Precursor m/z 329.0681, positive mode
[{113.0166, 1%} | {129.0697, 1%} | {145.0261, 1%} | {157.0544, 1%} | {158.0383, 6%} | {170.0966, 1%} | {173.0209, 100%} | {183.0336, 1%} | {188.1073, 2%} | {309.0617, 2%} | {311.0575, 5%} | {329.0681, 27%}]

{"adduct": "[M+H]+", "formula": "C13H11F3N4OS", "precursor_ion": "C13H12F3N4OS+", "fragments": "311.0575 C13H10F3N4S+, 173.0209 C8H4F3O+", "smiles": "O=C(Nc1nnc2n1CCCS2)c1cccc(C(F)(F)F)c1", "instrument": "Orbitrap ID-X", "collision_energy": "45% (normalized)"}
